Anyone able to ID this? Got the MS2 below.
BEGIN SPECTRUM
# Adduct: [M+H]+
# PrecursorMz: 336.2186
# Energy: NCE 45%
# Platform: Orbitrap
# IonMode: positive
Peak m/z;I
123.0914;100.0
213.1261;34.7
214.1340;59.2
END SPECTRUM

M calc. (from [M+H]+): 336.2186 - 1.0073 = 335.2113 Da
8 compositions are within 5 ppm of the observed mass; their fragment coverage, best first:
C20H25N5 +1.0 ppm, 100%
C17H26FN5O -2.4 ppm, 100%
C12H29N7O2S +2.9 ppm, 100%
Rather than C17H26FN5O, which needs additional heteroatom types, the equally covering C20H25N5 is selected (+1.0 ppm, RDBE 11).
Consistent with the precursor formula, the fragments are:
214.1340 C13H16N3+, loss of C7H10N2
213.1261 C13H15N3+, loss of C7H11N2
123.0914 C7H11N2+, loss of C13H15N3
Proposed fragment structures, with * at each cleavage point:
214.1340 *c1ccc(NC(C)c2cc(C)n(C)n2)cc1
123.0914 *C(C)c1cc(C)n(C)n1
Final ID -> Cc1cc(C(C)Nc2ccc(-c3cn4c(n3)CCCC4)cc2)nn1C | C20H25N5
